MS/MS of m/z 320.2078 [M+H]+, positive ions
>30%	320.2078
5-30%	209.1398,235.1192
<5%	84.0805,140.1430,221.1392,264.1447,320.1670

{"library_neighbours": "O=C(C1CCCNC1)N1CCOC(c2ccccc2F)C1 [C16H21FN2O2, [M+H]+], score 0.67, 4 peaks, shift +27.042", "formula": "C16H25N5O2", "precursor_ion": "C16H26N5O2+", "neutral_losses": "C4H8 (butene) to 264.1447", "smiles": "CC(C)CN1CCn2c1nc1c2c(=O)n(CC(C)C)c(=O)n1C", "instrument": "Orbitrap ID-X", "collision_energy": "20% (normalized)"}
